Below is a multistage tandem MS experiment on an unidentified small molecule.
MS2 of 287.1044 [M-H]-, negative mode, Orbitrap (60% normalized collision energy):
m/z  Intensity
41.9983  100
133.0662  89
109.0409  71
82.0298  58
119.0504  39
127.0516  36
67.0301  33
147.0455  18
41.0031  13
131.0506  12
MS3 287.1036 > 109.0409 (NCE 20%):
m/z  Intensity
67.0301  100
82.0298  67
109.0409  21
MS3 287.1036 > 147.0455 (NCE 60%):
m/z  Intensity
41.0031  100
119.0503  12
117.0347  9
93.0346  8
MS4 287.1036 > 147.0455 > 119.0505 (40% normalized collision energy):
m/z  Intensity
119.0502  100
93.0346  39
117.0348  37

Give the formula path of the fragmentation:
C15H15N2O4- -(C10H10O3)-> C5H5N2O-
C15H15N2O4- -(C6H8N2O2)-> C9H7O2- -(CO)-> C8H7O-
FORMULA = C15H16N2O4
SMILES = O=C1CCC(NC(=O)C2COc3ccccc3C2)C(=O)N1
